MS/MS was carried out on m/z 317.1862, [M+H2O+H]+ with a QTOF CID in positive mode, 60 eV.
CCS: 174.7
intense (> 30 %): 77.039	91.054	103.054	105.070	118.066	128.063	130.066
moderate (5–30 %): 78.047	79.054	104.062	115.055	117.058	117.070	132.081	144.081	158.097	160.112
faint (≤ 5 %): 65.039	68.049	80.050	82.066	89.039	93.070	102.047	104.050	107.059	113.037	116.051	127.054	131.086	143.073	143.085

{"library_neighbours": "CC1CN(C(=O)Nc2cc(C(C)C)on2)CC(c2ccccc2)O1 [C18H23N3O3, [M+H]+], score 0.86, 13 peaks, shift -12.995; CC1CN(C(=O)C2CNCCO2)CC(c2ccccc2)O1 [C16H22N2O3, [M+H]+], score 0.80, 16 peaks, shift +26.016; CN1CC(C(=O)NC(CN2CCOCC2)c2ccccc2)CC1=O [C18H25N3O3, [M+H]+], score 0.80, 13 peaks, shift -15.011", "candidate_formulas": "C18H22N2O2 (+0.8 ppm), C11H22N8S (-1.5 ppm), C10H26N4O4S (+3.0 ppm), C17H27ClO2 (-5.4 ppm); 25 CHNOPSFCl formulas within 10 ppm", "formula": "C18H22N2O2", "smiles": "Cc1ccccc1N(C(=O)Cn1cccc(C)c1=O)C(C)C"}
